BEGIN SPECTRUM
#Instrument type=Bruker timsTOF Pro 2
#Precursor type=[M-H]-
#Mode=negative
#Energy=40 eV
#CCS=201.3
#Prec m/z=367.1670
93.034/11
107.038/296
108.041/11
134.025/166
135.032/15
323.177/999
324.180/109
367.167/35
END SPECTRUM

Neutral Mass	368.1736
Precursor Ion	C21H23N2O4-
Fragments	323.177 C20H23N2O2-; 134.025 C7H4NO2-; 107.038 C6H5NO-
Formula	C21H24N2O4
Rdbe	11
Smiles	CC1(C(=O)Nc2ccc(O)c(C(=O)O)c2)CCN(Cc2ccccc2)CC1
